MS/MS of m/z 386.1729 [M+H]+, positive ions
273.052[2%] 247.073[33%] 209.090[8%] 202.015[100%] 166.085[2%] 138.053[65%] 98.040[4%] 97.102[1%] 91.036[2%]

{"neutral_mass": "385.1647", "formula": "C15H26F3N3O3S", "fragments": "209.090 C8H12F3N2O+, 202.015 C5H7F3NO2S+, 138.053 C5H7F3N+", "rdbe": "3", "smiles": "CN(C)S(=O)(=O)C1CN(C(=O)NC2CCCCCC2)CC1C(F)(F)F", "instrument": "Bruker timsTOF Pro 2", "collision_energy": "40 eV", "ccs": "184.8"}
